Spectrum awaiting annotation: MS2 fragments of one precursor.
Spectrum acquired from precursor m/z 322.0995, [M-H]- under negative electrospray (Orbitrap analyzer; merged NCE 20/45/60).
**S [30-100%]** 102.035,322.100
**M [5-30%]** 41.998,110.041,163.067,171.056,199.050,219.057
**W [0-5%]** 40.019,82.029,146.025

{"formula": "C18H14FN3O2", "name": "4-cyano-N-[1-(4-fluorophenyl)-2-oxopyrrolidin-3-yl]benzamide", "smiles": "N#Cc1ccc(C(=O)NC2CCN(c3ccc(F)cc3)C2=O)cc1"}
